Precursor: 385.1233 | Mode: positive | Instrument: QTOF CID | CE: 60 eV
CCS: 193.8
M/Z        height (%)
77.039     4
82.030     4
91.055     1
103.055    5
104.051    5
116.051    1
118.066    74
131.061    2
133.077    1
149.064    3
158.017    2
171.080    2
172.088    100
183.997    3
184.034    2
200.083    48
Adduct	[M+H]+
Formula	C20H18ClFN4O
Smiles	c1ccccc1-c1nnc(CC(=O)N2CCCc3cc(Cl)cc(F)c32)n1C
Name	1-(6-chloro-8-fluoro-1,2,3,4-tetrahydroquinolin-1-yl)-2-(4-methyl-5-phenyl-4H-1,2,4-triazol-3-yl)ethan-1-one
